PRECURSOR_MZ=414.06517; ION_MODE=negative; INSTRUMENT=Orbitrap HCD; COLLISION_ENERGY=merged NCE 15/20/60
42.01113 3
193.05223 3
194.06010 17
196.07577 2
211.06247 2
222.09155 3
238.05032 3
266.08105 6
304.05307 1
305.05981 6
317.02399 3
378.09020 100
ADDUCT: [M+Cl]-
FORMULA: C22H18ClNO3
FRAGMENTS: 378.09020 C22H17ClNO3-; 266.08105 C16H12NO3-; 194.06010 C13H8NO-
SMILES: CCOC(=O)C1=C(C)NC2=C(C(=O)c3ccccc32)C1c1cccc(Cl)c1
